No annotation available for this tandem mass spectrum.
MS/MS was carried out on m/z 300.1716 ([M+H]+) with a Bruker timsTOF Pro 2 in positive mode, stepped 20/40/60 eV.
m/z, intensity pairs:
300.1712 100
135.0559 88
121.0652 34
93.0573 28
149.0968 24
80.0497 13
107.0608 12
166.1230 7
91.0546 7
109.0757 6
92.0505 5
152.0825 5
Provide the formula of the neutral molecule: C17H21N3O2. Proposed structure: COc1cccc(CC(C)NC(=O)NCc2ccncc2)c1.
